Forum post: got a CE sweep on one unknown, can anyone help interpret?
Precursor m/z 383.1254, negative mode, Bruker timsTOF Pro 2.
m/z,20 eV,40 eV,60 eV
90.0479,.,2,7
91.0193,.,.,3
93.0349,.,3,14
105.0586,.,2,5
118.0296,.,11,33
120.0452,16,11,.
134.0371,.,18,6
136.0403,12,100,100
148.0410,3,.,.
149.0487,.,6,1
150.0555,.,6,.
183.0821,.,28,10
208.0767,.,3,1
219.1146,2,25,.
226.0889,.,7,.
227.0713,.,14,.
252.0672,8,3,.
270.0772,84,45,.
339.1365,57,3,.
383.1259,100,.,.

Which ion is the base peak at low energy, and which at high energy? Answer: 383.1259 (C20H19N2O6-) and 136.0403 (C7H6NO2-), respectively.
Adduct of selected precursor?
[M-H]-
Which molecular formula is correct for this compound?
C20H20N2O6
Enter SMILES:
NC(=O)c1ccccc1OCc1cccc(C(=O)N2CCOCC2C(=O)O)c1
